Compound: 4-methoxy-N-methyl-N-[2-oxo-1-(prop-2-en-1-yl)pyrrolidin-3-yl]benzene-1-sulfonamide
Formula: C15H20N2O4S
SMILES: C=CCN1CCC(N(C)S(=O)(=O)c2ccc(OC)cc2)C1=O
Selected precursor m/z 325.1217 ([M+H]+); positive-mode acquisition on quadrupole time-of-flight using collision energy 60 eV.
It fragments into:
77.039 (100, C6H5+), 92.026 (76, C6H4O+), 123.044 (15), 107.050 (13, C7H7O+), 95.049 (11, C6H7O+), 124.076 (10, C7H10NO+), 96.081 (5, C6H10N+), 125.083 (3, C7H11NO+), 79.055 (3, C6H7+), 70.066 (2, C4H8N+)
